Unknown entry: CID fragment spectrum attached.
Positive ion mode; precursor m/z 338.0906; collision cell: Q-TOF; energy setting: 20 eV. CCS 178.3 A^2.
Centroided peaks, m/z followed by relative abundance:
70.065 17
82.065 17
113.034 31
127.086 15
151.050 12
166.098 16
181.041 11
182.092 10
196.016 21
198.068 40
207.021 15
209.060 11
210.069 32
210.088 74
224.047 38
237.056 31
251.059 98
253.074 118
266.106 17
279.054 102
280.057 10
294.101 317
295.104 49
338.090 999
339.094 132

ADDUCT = [M+H]+
FRAGMENTS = 294.101 C14H17ClN3O2+, 224.047 C11H11ClNO2+, 210.088 C9H12N3O3+, 210.069 C11H13ClNO+, 198.068 C10H13ClNO+, 113.034 C4H5N2O2+
FORMULA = C15H16ClN3O4
GROUPS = amide, benzene ring, pyrrolidine, aryl chloride
SMILES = Cc1nn(CC(=O)N2CCC(Oc3cccc(Cl)c3)C2)c(=O)o1
